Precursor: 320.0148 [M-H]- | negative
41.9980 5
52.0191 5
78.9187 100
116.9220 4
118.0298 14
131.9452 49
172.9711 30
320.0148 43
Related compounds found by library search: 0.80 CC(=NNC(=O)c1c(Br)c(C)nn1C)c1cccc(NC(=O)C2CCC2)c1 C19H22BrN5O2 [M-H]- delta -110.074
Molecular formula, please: C12H12BrN5O
Enter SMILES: Cc1nn(C)c(C(=O)NN=Cc2cccnc2)c1Br
Instrument: Orbitrap ID-X, MSn scans merged into one pseudo-MS2
Collision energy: stepped or merged NCE 20/30/40/60
